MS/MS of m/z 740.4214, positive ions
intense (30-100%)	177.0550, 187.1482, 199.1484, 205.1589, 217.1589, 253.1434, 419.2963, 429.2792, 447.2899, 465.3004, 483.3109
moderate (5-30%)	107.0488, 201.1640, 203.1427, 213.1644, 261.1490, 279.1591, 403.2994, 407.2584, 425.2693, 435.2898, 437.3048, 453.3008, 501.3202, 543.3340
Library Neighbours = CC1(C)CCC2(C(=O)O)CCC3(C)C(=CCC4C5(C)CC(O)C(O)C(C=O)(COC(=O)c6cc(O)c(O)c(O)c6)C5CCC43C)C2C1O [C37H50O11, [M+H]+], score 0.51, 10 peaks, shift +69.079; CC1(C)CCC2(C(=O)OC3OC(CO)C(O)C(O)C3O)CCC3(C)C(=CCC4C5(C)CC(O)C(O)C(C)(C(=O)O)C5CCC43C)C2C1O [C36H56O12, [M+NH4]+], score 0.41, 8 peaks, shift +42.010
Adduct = [M+NH4]+
Formula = C38H58O13
Fragments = 465.3004 C30H41O4+, 447.2899 C30H39O3+, 187.1482 C14H19+
Class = Prenol lipids / Triterpenoids
Smiles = CC(=O)OC1C(O)CC2(C)C(CCC3(C)C2CC=C2C4C5(CCC(COC6OC(CO)C(O)C(O)C6O)(OC5=O)C4(C)O)C(O)CC23C)C1(C)C
Instrument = Orbitrap ID-X
Collision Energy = 20% (normalized)
